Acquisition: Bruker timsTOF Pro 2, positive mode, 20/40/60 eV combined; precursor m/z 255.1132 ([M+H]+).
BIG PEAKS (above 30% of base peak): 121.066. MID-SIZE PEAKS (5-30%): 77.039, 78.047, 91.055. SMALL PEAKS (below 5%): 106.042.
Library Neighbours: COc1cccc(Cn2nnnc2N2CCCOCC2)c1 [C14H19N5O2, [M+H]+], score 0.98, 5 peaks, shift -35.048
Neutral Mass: 254.1055
Formula: C15H14N2O2
Fragments: 121.066 C8H9O+, 106.042 C7H6O+, 91.055 C7H7+, 78.047 C6H6+, 77.039 C6H5+
Smiles: COc1cccc(Cn2ccc(C)c(C#N)c2=O)c1
Name: 1-[(3-methoxyphenyl)methyl]-4-methyl-2-oxo-1,2-dihydropyridine-3-carbonitrile
